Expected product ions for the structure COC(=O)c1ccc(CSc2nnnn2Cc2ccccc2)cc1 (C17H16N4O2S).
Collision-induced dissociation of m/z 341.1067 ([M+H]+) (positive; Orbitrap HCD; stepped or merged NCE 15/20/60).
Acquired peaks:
91.054	100	C7H7+
149.060	23	C9H9O2+
341.108	13	C17H17N4O2S+
327.092	12	C16H15N4O2S+
121.065	7	C8H9O+
309.082	5	C16H13N4OS+
149.006	3	C8H5OS+
